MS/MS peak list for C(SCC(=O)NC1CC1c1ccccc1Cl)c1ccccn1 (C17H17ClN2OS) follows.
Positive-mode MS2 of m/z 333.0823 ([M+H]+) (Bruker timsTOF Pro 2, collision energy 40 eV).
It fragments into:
80.0497 [3] C5H6N+ / 92.0498 [11] C6H6N+ / 93.0571 [6] C6H7N+ / 115.0545 [2] C9H7+ / 116.0625 [3] C9H8+ / 122.0061 [3] C6H4NS+ / 124.0222 [100] C6H6NS+ / 138.0380 [42] C7H8NS+ / 151.0313 [3] C9H8Cl+ / 166.0329 [3] C8H8NOS+ / 168.0581 [4] C9H11ClN+
CCS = 177.1
